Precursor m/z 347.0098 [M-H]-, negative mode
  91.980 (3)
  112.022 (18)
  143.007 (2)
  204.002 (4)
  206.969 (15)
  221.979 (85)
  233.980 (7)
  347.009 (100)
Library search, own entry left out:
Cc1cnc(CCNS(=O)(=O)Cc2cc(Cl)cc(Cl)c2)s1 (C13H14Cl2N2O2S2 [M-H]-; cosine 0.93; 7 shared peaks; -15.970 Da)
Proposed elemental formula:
C13H14ClFN2O2S2
What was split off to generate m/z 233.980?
C5H7NS
Structure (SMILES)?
Cc1cnc(CCNS(=O)(=O)Cc2ccc(F)c(Cl)c2)s1
MS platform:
Bruker timsTOF Pro 2
Energy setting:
20 eV
CCS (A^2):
194.0
